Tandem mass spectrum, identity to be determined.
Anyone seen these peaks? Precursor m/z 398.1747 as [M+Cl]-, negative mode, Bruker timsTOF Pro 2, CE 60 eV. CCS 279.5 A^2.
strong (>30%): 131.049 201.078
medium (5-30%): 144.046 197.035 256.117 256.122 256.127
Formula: C21H25N5O
Smiles: Cc1[nH]nc2ncc(C(=O)NC3CCN(C(C)c4ccccc4)CC3)cc12
